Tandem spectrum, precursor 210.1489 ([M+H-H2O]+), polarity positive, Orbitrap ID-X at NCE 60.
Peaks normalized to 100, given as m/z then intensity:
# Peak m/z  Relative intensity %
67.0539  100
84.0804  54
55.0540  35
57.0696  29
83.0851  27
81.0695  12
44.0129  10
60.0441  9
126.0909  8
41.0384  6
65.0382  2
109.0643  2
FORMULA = C12H21NO3
GROUPS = carboxylic acid; amide
SMILES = CC(C)(C)NC(=O)CC1(C(=O)O)CCCC1
